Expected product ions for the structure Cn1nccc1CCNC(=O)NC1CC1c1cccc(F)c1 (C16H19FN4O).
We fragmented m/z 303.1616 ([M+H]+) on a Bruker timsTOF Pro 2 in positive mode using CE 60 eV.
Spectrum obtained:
MINOR: [68.051 [C4H6N+] / 94.053 [C5H6N2+]]
INTERMEDIATE: [67.042 [C4H5N+] / 80.050 / 81.046 / 82.066 / 83.030 / 83.061 [C4H7N2+] / 95.061 / 97.077 [C5H9N2+] / 135.061 [C9H8F+] / 136.058 [C8H7FN+]]
DOMINANT: [109.046 [C7H6F+] / 109.077 / 115.055 / 133.045 [C9H6F+]]
Collision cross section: 171.2
